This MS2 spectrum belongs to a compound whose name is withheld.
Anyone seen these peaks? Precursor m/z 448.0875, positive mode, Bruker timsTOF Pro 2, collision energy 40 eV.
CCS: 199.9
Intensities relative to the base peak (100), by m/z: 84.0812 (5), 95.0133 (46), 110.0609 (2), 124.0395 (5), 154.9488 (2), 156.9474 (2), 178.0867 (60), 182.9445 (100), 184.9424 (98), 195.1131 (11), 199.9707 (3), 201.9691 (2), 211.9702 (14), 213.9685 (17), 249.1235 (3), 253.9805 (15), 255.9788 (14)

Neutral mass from [M+H]+: 448.0875 - 1.0073 = 447.0802 Da.
Elemental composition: C20H22BrN3O4, +1.9 ppm, RDBE 11.
Candidate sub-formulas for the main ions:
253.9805 C10H9BrNO2+, loss of C10H14N2O2
211.9702 C8H7BrNO+, loss of C12H16N2O3
195.1131 C10H15N2O2+, loss of C10H8BrNO2
182.9445 C7H4BrO+, loss of C13H19N3O3
178.0867 C10H12NO2+, loss of C10H11BrN2O2
124.0395 C6H6NO2+, loss of C14H17BrN2O2
95.0133 C5H3O2+, loss of C15H20BrN3O2
84.0812 C5H10N+, loss of C15H13BrN2O4; tetrahydropyridinium (piperidine type)
Thus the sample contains 3-[(4-bromophenyl)formamido]-N-[1-(furan-3-carbonyl)piperidin-4-yl]propanamide (C20H22BrN3O4), drawn as O=C(CCNC(=O)c1ccc(Br)cc1)NC1CCN(C(=O)c2ccoc2)CC1.
